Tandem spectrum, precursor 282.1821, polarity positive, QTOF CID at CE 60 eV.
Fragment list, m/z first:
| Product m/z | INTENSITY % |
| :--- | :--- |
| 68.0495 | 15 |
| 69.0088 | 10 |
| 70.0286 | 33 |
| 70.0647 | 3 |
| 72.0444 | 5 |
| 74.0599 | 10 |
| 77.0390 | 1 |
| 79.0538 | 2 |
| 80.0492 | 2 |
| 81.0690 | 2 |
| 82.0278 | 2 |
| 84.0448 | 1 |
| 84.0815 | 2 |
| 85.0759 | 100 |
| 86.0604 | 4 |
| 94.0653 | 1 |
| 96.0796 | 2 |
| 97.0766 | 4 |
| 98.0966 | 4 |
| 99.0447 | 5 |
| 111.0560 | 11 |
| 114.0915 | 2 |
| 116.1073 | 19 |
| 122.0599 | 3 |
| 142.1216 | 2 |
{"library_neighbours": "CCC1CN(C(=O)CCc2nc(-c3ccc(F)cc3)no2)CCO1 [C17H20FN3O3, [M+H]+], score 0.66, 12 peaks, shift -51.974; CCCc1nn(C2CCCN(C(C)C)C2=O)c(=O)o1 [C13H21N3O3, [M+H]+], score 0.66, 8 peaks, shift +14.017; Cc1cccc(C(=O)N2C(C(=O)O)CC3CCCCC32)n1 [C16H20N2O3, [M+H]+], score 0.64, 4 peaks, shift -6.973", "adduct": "[M+H]+", "formula": "C14H23N3O3", "rdbe": "5", "smiles": "c1(CCC)noc(CCC(=O)N2CCOC(CC)C2)n1"}
